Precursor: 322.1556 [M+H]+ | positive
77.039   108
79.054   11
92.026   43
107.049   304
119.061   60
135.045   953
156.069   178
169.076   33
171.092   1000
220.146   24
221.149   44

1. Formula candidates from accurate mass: C12H24F4NO2P (+0.8 ppm), C19H19N3O2 (+1.9 ppm), C14H20ClN7 (+4.5 ppm), C17H18F3N3 (+9.5 ppm); 33 CHNOPSFCl formulas within 10 ppm
2. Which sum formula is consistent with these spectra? C19H19N3O2
3. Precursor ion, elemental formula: C19H20N3O2+
4. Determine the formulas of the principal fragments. 171.092 C11H11N2+; 135.045 C8H7O2+; 107.049 C7H7O+
5. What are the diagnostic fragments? 135.045 = methylenedioxybenzyl or methoxybenzoyl; 77.039 = phenyl
6. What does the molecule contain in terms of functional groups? amide; methoxy; benzene ring; pyrrolidine; imidazole
7. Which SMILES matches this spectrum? COc1cccc(C(=O)N2CCCC2c2nc3ccccc3[nH]2)c1
8. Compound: 2-[1-(3-methoxybenzoyl)pyrrolidin-2-yl]-1H-1,3-benzodiazole
9. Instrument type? Bruker timsTOF Pro 2
10. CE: 40 eV
11. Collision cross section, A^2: 180.8
